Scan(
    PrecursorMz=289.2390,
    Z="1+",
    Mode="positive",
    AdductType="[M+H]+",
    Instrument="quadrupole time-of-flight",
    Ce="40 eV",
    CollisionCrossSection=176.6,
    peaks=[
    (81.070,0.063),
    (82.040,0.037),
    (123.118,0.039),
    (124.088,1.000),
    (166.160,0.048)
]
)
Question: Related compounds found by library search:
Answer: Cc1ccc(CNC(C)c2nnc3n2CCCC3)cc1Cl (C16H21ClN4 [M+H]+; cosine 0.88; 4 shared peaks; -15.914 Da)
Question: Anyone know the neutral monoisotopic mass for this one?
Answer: 288.2314
Question: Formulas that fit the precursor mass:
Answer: C17H28N4 (+1.1 ppm), C14H29FN4O (-2.8 ppm), C16H33ClN2 (-5.2 ppm), C16H32O4 (+5.8 ppm)
Question: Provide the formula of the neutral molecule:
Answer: C17H28N4
Question: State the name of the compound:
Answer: [(2,6-dimethylcyclohex-2-en-1-yl)methyl](1-{5H,6H,7H,8H-[1,2,4]triazolo[4,3-a]pyridin-3-yl}ethyl)amine
Question: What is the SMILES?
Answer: CC1=CCCC(C)C1CNC(C)c1nnc2n1CCCC2
